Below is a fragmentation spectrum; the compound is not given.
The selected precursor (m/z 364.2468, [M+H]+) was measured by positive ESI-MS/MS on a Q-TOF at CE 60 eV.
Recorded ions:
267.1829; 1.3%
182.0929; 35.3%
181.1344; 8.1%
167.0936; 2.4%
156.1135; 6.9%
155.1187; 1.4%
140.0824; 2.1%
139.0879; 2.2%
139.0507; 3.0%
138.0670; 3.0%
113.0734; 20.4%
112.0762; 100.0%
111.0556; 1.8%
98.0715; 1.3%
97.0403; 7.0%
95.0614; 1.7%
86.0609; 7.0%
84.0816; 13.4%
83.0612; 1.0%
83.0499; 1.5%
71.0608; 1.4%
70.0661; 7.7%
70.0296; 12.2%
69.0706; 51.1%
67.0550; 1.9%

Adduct [M+H]+ -> M = 364.2468 - 1.0073 = 363.2395 Da
Filtering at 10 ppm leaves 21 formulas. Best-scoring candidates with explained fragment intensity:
C14H30FN7O3 +0.3 ppm, 80%
C15H34N5O3P -1.1 ppm, 79%
C19H32F3NO2 +2.8 ppm, 84%
C17H29N7O2 +3.4 ppm, 93%
C21H33NO4 -4.0 ppm, 84%
The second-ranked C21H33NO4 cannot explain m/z 181.1344, whereas C17H29N7O2 assigns it as C10H17N2O+.
Most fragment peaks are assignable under C17H29N7O2, so it is kept (+3.4 ppm, RDBE 7).
Major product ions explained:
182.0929 C8H12N3O2+, loss of C9H18N4
181.1344 C10H17N2O+, loss of C7H13N5O
112.0762 C6H10NO+, loss of C11H20N6O
84.0816 C5H10N+, loss of C12H20N6O2; tetrahydropyridinium (piperidine type)
70.0661 C4H8N+, loss of C13H22N6O2
70.0296 C3H4NO+, loss of C14H26N6O
69.0706 C5H9+, loss of C12H21N7O2
Matched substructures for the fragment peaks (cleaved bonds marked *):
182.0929 *CCNC(=O)N1CCN(C(*)=O)CC1
181.1344 *CCN(CC*)C(=O)N1CCCCC1
112.0762 *C(=O)N1CCCCC1
84.0816 *N1CCCCC1
Candidate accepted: CCc1nncn1CCNC(=O)N1CCN(C(=O)N2CCCCC2)CC1, C17H29N7O2.
